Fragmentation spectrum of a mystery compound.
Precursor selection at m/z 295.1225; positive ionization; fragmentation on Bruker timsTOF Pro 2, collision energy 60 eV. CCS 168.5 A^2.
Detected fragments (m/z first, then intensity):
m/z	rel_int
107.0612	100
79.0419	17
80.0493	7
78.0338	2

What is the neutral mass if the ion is [M+H]+? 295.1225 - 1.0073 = 294.1152 Da.
Formula: C13H18N4O2S, +0.6 ppm, RDBE 7 (one of 32 candidates at 10 ppm).
So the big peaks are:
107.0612 C6H7N2+, loss of C7H12N2O2S
80.0493 C5H6N+, loss of C8H13N3O2S
79.0419 C5H5N+, loss of C8H14N3O2S
Fragment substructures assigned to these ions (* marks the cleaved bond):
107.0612 *N(C)c1cccnc1
80.0493 *c1cccnc1
79.0419 *c1cccnc1
We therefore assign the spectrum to CCn1nc(C)c(S(=O)(=O)N(C)c2cccnc2)c1C, a compound of formula C13H18N4O2S.
Similar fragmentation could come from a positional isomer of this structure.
